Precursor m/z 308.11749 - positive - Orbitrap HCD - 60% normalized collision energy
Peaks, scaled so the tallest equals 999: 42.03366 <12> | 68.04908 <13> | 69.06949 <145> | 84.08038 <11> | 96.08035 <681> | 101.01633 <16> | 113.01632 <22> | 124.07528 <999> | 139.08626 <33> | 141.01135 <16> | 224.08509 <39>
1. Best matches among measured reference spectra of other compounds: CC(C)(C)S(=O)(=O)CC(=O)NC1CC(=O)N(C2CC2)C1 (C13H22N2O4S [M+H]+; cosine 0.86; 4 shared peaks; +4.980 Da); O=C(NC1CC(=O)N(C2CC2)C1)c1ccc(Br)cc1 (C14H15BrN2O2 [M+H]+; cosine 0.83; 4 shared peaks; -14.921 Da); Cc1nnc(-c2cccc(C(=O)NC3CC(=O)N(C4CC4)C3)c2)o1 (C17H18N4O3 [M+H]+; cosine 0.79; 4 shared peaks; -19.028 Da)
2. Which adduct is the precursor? [M+H]+
3. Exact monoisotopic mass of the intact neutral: 307.1103
4. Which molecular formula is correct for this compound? C13H17N5O2S
5. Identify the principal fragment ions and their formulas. 224.08509 C10H14N3OS+, 139.08626 C7H11N2O+, 124.07528 C7H10NO+, 96.08035 C6H10N+, 69.06949 C5H9+
6. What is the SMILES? c1cnc(NC(=O)CN2CCCCC2c2nc(C)no2)s1
7. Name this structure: 2-[2-(3-methyl-1,2,4-oxadiazol-5-yl)piperidin-1-yl]-N-(1,3-thiazol-2-yl)acetamide
